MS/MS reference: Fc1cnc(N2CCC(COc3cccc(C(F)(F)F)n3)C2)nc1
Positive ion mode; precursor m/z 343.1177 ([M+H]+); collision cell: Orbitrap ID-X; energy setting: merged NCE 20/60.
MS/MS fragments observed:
strong (>30%): 91.0544 126.0464 [C5H5FN3+] 152.0625 180.0932 [C9H11FN3+] 343.1148
medium (5-30%): 55.0543 [C4H7+]
